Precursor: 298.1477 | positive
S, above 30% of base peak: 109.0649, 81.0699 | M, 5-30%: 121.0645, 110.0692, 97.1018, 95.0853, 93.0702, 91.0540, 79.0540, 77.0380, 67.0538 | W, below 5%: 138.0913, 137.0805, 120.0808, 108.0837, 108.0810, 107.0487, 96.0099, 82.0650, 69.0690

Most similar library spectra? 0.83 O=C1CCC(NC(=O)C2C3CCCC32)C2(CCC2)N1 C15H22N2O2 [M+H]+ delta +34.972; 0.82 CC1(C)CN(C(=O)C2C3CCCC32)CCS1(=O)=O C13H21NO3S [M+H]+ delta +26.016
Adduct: [M+H-CH3OH]+
Neutral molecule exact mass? 329.1661
Possible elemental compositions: C15H25FN3O2P (-0.6 ppm), C16H27NO4S (+1.7 ppm), C15H30Cl2FNO (-6.7 ppm); 34 CHNOPSFCl formulas within 10 ppm
What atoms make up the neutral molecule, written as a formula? C16H27NO4S
Any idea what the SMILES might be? COC(=O)C1CC12CCN(S(=O)(=O)CCC1CCCC1)CC2
MS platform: Bruker timsTOF Pro 2
Energy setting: 40 eV
CCS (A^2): 177.1
